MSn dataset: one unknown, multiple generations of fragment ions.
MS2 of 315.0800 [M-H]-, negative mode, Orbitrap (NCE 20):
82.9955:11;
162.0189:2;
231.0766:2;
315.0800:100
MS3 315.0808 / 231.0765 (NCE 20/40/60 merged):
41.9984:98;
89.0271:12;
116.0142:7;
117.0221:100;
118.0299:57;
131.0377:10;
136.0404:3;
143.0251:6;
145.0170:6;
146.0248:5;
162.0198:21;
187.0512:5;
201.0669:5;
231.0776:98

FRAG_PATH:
C16H15N2O3S-, minus C4H4S gives C12H11N2O3-
Q: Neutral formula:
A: C16H16N2O3S
Q: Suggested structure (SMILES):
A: O=C(Nc1ccc(C(=O)N2CCOCC2)cc1)c1cccs1
